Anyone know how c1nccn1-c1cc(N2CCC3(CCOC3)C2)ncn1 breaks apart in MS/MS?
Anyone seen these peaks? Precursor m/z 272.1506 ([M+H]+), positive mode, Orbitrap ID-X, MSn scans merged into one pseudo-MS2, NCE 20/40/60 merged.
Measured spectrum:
m/e	Height	ion
55.054	2	C4H7+
69.045	10	C3H5N2+
69.070	7	C5H9+
79.054	3	C6H7+
81.070	4	C6H9+
93.045	3
95.060	4
97.065	9	C6H9O+
118.040	4	C6H4N3+
120.056	2	C6H6N3+
124.087	2
147.066	8	C7H7N4+
147.092	6
174.077	21	C8H8N5+
272.151	100	C14H18N5O+
